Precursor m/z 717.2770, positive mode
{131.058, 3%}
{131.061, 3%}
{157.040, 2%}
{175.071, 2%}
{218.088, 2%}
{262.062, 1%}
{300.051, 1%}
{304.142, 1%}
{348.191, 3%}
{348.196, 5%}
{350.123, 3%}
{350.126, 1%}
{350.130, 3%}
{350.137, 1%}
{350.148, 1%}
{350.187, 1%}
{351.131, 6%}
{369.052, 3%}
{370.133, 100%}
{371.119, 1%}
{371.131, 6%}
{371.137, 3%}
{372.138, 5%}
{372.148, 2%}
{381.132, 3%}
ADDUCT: [2M+Na]+
FORMULA: C18H19F2N3O2
RDBE: 10
GROUPS: urea, benzene ring, pyridine
SMILES: O=C(NCc1ccccn1)NC1CCCc2cc(OC(F)F)ccc21
INSTRUMENT: Bruker timsTOF Pro 2
COLLISION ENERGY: 20/40/60 eV combined
CCS: 254.8
